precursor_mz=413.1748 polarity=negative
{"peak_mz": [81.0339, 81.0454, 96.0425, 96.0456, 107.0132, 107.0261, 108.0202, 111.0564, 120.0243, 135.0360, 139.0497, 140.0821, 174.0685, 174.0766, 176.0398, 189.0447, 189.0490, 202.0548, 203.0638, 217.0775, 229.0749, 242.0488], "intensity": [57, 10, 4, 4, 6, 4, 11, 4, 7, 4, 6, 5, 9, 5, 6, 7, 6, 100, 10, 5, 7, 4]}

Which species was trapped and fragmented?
[M-H]-
Formulas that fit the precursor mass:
C17H32F2N2O3S2 (-0.4 ppm), C20H23FN6O3 (+1.2 ppm), C14H25F3N6O5 (-4.3 ppm), C21H32FO3PS (+6.5 ppm), C17H33ClFN2O4P (-7.2 ppm); 125 CHNOPSFCl formulas within 10 ppm
Based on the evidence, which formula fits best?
C20H23FN6O3
Which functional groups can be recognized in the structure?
methoxy; urea; benzene ring; piperidine; pyrazole; aryl fluoride
Any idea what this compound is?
3-[3-(3-fluorophenyl)-1,2,4-oxadiazol-5-yl]-N-[1-(2-methoxyethyl)-1H-pyrazol-4-yl]piperidine-1-carboxamide
Structure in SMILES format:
C1CCC(c2nc(-c3cccc(F)c3)no2)CN1C(=O)Nc1cnn(CCOC)c1
Which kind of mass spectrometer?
Bruker timsTOF Pro 2
Which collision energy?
60 eV
Collision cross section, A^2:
212.3
